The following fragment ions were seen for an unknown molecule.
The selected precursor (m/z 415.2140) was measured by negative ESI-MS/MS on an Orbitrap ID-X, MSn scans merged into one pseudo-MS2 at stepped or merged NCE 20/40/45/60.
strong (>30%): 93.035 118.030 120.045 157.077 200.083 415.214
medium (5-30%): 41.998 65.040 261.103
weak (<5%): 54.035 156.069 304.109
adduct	[M-H]-
neutral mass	416.2212
precursor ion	C25H27N4O2-
fragments	261.103 C17H13N2O-; 200.083 C11H10N3O-; 157.077 C10H9N2-; 120.045 C7H6NO-; 118.030 C7H4NO-; 93.035 C6H5O-; 65.040 C5H5-; 41.998 CNO-
diagnostic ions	41.998 = cyanate
formula	C25H28N4O2
rdbe	14
groups	amide; tertiary amine; benzene ring; piperidine; imidazole
smiles	Cc1[nH]c(-c2ccccc2)nc1C(=O)NC1CC2(CCN(C)CC2)Oc2ccccc21
